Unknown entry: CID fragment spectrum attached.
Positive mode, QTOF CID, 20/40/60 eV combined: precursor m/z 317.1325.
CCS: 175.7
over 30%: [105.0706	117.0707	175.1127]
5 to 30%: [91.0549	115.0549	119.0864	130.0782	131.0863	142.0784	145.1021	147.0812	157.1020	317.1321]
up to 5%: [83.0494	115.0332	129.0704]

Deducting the [M+H]+ adduct from the precursor gives 317.1325 - 1.0073 = 316.1252 Da.
Mass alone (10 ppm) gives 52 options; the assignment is C17H20N2O2S, error +2.1 ppm, RDBE 9.
Given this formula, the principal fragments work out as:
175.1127 C12H15O+, loss of C5H6N2OS
145.1021 C11H13+, loss of C6H8N2O2S
119.0864 C9H11+, loss of C8H10N2O2S
117.0707 C9H9+, loss of C8H12N2O2S
105.0706 C8H9+, loss of C9H12N2O2S
Correct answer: Cc1ccc(C2(C(=O)NCc3nccs3)CCOCC2)cc1 with formula C17H20N2O2S
